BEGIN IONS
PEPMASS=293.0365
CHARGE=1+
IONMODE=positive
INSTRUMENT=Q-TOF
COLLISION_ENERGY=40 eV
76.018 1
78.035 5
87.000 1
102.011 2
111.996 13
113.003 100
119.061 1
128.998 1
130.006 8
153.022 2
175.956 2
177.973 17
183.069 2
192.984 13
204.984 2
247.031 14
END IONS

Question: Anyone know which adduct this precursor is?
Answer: [M+H]+
Question: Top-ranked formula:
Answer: C10H13ClN2O4S
Question: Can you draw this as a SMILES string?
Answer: CCCC(NS(=O)(=O)c1cncc(Cl)c1)C(=O)O
